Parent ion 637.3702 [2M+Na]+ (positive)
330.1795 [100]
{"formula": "C16H25N3O3", "fragments": "330.1795 C16H25N3NaO3+", "instrument": "Bruker timsTOF Pro 2", "collision_energy": "40 eV", "ccs": "261.9"}
